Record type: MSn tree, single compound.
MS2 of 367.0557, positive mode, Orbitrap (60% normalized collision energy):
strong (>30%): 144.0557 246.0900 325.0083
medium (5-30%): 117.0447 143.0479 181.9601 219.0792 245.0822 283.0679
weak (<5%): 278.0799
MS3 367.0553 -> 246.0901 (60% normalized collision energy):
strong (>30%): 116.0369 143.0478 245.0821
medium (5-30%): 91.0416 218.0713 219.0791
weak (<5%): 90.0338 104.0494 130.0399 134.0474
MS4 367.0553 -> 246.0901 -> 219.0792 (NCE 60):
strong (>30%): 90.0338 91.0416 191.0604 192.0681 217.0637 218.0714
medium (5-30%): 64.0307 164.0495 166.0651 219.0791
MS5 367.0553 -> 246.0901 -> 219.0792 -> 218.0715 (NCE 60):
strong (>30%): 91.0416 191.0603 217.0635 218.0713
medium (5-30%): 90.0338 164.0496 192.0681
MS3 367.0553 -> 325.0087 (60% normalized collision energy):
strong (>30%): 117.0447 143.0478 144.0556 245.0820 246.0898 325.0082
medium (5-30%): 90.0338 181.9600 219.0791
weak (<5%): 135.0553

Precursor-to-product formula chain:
C18H16BrN4+ -(C3H6Br)-> C15H10N4+ -(CHN)-> C14H9N3+ -(H)-> C14H8N3+
C18H16BrN4+ -(C3H6)-> C15H10BrN4+
Question: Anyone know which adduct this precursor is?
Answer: [M+H]+
Question: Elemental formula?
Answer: C18H15BrN4
Question: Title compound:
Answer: 2-(4-bromophenyl)-1-propyl-1H-imidazo[4,5-b]quinoxaline
Question: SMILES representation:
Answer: CCCn1c(-c2ccc(Br)cc2)nc2nc3ccccc3nc21
